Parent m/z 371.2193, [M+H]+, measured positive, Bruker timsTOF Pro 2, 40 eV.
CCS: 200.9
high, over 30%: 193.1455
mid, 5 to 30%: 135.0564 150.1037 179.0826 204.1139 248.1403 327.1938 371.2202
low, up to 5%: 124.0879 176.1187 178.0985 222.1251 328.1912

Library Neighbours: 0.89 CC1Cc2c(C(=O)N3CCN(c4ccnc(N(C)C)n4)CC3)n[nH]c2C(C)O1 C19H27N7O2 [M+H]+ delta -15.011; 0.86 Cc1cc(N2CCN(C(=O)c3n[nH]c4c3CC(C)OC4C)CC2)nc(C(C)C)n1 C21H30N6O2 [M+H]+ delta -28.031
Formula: C19H26N6O2
Groups: amide, piperazine, pyrazole, pyrimidine
Smiles: Cc1cc(N2CCN(C(=O)c3n[nH]c4c3CC(C)OC4C)CC2)nc(C)n1
